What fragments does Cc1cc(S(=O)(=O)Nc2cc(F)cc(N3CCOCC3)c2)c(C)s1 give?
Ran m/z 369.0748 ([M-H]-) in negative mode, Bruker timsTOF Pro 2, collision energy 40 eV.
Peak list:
<pre>
97.0124, 0.06
109.0115, 0.03
110.0200, 0.50
126.0358, 0.03
144.0685, 0.02
151.0677, 0.03
173.9814, 0.09
194.0861, 0.20
195.0941, 1.00
271.1255, 0.02
369.0769, 0.92
</pre>
Collision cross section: 183.9
